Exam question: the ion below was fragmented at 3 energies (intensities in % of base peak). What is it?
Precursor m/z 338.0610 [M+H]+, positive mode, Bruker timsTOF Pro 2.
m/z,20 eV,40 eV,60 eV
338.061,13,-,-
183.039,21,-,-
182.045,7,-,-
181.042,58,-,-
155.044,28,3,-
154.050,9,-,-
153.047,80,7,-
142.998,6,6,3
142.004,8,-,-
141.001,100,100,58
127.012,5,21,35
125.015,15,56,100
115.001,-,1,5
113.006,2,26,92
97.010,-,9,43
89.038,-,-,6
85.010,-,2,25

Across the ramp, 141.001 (C6H5O2S+) is the base peak at the low end and 125.015 (C7H6Cl+) at the high end.
Candidate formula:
C16H16ClNO3S
Best-matching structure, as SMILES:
C(C)(Cc1ccccc1Cl)C(=O)NCc1ccc(C(=O)O)s1
